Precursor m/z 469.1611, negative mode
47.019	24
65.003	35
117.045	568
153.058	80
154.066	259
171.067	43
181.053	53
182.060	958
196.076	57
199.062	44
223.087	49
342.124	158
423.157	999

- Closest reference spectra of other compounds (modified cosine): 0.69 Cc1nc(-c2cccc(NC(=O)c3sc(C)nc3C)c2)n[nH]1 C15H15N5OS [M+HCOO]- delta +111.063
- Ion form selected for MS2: [M+HCOO]-
- Formulas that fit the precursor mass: C16H33Cl2F2N2O2P (+1.0 ppm), C21H24ClF3N4 (-3.0 ppm), C15H32Cl2F2N4OS (-3.1 ppm), C12H26ClN10O3P (+3.2 ppm), C24H20N6O2 (-4.4 ppm); 87 CHNOPSFCl formulas within 5 ppm
- Deduce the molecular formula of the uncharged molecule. C24H20N6O2
- Can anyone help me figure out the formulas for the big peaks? 423.157 C24H19N6O2-; 223.087 C14H11N2O-; 199.062 C10H7N4O-; 171.067 C9H7N4-; 117.045 C7H5N2-
- In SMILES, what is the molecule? Cc1ccc(-c2cc(C(=O)NCc3nncn3-c3ccccc3)c3c(C)noc3n2)cc1
- MS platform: Orbitrap ID-X
- CE: NCE 15/20/60 merged
